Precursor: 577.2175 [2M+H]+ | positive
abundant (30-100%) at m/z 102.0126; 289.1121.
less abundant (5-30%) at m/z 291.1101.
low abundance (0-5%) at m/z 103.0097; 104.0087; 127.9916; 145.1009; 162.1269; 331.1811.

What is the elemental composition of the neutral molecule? C14H16N4OS. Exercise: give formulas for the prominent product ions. 289.1121 C14H17N4OS+, 145.1009 C11H13+, 102.0126 C2H4N3S+. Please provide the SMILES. N(C(=O)NCC1CCCc2ccccc21)c1nncs1. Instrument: Bruker timsTOF Pro 2. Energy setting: 20/40/60 eV combined. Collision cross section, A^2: 228.8.
